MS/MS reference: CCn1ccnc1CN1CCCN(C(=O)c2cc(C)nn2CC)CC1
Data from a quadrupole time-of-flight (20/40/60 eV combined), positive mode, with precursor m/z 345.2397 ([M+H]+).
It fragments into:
# +++ [30-100%]
109.0767 [C6H9N2+], 345.2402 [C18H29N6O+], 206.1291 [C11H16N3O+]
# ++ [5-30%]
81.0449 [C4H5N2+], 137.0716 [C7H9N2O+], 109.0403 [C5H5N2O+], 245.1400, 178.0978 [C9H12N3O+]
Collision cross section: 183.8
